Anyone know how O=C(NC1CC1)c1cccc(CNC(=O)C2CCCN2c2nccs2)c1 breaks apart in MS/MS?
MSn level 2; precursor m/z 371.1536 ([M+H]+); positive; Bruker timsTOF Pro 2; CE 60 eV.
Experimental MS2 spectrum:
strong (>30%): 153.049 [C7H9N2S+]
medium (5-30%): 86.006 [C3H4NS+] 111.002 [C4H3N2S+] 126.038 [C6H8NS+] 138.025 [C6H6N2S+] 151.033 [C7H7N2S+]
weak (<5%): 124.022 [C6H6NS+] 125.017 [C5H5N2S+] 136.022 [C7H6NS+]
Ion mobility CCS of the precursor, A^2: 185.6
